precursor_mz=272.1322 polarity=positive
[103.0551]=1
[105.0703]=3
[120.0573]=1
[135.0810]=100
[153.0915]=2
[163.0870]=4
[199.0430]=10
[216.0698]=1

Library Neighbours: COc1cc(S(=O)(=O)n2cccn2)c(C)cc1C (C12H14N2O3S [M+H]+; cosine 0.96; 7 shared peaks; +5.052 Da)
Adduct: [M+H]+
Formula: C13H21NO3S
Rdbe: 4
Groups: methoxy; sulfonamide; benzene ring
Smiles: c1c(C)c(OC)cc(S(=O)(=O)NCC(C)C)c1C
Instrument: Bruker timsTOF Pro 2
Collision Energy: 20 eV
